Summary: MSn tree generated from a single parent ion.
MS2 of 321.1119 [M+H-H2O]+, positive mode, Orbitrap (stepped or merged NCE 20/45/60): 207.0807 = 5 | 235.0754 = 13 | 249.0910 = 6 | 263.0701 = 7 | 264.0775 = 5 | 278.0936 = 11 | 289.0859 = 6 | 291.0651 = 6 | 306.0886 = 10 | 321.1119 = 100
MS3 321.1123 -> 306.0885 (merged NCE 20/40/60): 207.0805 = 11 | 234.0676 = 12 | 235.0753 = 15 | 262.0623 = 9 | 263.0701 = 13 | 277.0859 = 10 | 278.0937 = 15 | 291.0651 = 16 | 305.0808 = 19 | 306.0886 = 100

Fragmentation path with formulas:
C20H17O4+ -(CH3)-> C19H14O4+
Deduce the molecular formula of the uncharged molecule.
C20H18O5
Predicted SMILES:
COc1ccc2oc(C(O)c3c(C)oc4ccc(OC)cc34)cc2c1
